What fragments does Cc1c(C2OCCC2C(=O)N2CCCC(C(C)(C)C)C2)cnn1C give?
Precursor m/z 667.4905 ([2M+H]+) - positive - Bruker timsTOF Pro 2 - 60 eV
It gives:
126.0918 : 5 / 140.1452 : 3 / 168.1381 : 38 / 170.1446 : 3 / 334.2502 : 100
Collision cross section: 272.3
